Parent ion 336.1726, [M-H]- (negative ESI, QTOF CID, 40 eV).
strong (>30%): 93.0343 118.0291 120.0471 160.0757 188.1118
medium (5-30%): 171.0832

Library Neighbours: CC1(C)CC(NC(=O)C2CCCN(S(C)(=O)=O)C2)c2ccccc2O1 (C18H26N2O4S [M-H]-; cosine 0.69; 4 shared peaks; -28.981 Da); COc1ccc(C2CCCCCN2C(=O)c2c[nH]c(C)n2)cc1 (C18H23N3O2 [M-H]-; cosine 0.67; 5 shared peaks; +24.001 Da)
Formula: C20H23N3O2
Precursor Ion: C20H22N3O2-
Groups: urea; benzene ring; pyridine
Smiles: CC(NC(=O)NC1CC2(CCC2)Oc2ccccc21)c1cccnc1
